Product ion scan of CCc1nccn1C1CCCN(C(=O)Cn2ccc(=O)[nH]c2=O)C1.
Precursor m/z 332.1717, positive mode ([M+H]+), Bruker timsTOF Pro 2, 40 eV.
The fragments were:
strong (>30%): 84.081 [C5H10N+]
medium (5-30%): 82.029 [C4H4NO+] 97.076 [C5H9N2+] 125.035 [C5H5N2O2+] 153.030 [C6H5N2O3+]
weak (<5%): 193.098
CCS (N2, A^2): 175.8
